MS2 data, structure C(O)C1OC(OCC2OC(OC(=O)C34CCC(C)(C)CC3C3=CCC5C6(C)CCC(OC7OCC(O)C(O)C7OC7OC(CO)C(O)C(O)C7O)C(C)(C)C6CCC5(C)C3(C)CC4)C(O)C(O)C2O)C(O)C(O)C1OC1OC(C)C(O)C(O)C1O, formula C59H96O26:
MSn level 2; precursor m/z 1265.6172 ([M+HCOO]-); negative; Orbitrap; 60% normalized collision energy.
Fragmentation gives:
abundant [above 30% of base peak]: 101.0238 / 71.0132 / 73.0288 / 85.0288. less abundant [5-30%]: 113.0237 / 83.0132 / 587.3950 / 89.0238 / 455.3525 / 97.0288 / 131.0342 / 125.0236 / 59.0132 / 87.0081 / 115.0394 / 143.0341 / 95.0132 / 119.0342 / 161.0446 / 99.0080.
